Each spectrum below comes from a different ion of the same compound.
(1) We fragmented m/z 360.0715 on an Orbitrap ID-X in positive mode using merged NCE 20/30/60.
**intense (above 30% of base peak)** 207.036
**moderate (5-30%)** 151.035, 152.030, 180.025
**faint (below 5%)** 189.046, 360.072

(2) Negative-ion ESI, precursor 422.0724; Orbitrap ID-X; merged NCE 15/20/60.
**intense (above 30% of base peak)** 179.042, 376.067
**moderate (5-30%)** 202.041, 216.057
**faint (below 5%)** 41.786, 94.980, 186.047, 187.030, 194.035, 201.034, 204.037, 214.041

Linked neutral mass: 377.0748 from 360.0715 as [M+H-H2O]+; 377.0742 from 422.0724 as [M+HCOO]-
formula	C18H14ClF2N3O2
fragments	from the [M+H-H2O]+ precursor, 207.036 C10H5F2N2O+, 189.046 C10H6FN2O+
smiles	c1c(Cl)cccc1C(O)CNC(=O)c1cn[nH]c1-c1c(F)cccc1F
